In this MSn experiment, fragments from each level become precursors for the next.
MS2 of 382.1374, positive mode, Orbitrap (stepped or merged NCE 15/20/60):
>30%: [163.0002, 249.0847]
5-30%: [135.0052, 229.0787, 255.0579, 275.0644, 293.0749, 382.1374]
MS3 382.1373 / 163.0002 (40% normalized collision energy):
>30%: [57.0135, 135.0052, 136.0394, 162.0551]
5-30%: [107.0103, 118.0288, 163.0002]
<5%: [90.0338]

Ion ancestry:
C18H19F3N3O3+, minus C12H17N3O gives C6H2F3O2+
Q: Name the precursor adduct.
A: [M+H]+
Q: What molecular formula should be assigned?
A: C18H18F3N3O3
Q: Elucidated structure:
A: Cc1ccc(NC(=O)N2CCN(C(=O)c3ccoc3C(F)(F)F)CC2)cc1
